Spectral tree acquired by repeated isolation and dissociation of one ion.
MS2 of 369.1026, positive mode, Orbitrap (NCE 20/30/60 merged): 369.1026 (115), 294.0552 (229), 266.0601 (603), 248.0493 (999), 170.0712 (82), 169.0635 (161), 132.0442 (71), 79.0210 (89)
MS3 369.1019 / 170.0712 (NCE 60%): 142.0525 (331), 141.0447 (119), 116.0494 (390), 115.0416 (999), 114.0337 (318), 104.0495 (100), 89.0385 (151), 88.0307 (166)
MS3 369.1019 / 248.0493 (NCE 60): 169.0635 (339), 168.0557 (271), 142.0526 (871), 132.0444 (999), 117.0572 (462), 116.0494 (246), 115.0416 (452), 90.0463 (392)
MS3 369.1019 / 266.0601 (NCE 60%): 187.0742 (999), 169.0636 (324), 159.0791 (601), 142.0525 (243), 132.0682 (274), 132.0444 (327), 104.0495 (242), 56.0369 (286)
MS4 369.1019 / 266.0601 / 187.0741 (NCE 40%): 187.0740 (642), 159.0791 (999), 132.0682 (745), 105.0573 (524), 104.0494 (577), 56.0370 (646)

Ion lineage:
C18H17N4O3S+, minus C8H9NO3S gives C10H8N3+
C18H17N4O3S+, minus C7H7NO gives C11H10N3O2S+
1. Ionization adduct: [M+H]+
2. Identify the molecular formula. C18H16N4O3S
3. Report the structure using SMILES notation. CS(=O)(=O)c1ccc(-c2cnc(N)c(C(=O)Nc3ccccc3)n2)cc1
